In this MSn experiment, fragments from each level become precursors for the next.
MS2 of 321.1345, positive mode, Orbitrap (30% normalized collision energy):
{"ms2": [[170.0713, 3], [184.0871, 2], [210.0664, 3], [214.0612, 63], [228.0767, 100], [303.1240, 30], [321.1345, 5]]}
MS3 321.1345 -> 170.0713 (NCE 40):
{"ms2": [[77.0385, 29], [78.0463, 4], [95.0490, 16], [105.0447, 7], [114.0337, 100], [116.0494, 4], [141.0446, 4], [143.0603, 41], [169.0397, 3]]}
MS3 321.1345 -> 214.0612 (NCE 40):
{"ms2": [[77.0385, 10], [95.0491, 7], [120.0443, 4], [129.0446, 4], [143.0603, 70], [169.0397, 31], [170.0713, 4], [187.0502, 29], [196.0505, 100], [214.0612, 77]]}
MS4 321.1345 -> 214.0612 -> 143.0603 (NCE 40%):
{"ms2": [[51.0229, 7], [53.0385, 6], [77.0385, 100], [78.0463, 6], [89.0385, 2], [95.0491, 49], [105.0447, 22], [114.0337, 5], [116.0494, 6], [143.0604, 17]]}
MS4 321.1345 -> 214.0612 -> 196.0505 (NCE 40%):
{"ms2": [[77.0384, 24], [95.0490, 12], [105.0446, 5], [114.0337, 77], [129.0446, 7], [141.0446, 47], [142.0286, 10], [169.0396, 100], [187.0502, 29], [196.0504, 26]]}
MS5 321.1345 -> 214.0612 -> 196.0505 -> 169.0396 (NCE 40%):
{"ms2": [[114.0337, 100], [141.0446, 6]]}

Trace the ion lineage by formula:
C18H17N4O2+ -(C8H9NO2)-> C10H8N3+
C18H17N4O2+ -(C7H9N)-> C11H8N3O2+ -(H2O)-> C11H6N3O+ -(CHN)-> C10H5N2O+
Ionization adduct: [M+H]+
MolecularFormula: C18H16N4O2
Compound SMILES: Cc1ccc(NC(=O)c2[nH]cnc2C(=O)Nc2ccccc2)cc1
